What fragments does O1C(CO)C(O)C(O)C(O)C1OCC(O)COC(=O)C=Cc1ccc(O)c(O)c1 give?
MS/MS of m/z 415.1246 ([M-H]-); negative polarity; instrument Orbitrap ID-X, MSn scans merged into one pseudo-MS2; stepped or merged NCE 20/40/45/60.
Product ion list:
m/z       Int.
-------------------
65.0032   2
89.0397   5
104.0268  6
105.0347  3
107.0503  4
115.0190  3
117.0346  2
132.0218  18
133.0296  46
134.0373  22
135.0450  100
161.0243  52
179.0346  17
285.0404  4
415.1245  13
